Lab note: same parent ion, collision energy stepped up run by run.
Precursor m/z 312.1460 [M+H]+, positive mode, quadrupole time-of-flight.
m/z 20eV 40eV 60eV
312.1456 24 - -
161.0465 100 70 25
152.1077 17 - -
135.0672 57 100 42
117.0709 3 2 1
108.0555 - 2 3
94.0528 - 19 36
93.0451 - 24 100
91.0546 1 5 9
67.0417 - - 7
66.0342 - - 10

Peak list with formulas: 161.0465 C7H5N4O+; 152.1077 C9H14NO+; 135.0672 C6H7N4+
Determine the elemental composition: C16H17N5O2
Connectivity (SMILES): O=C(Nc1nnc2ccccn12)NC(CO)Cc1ccccc1
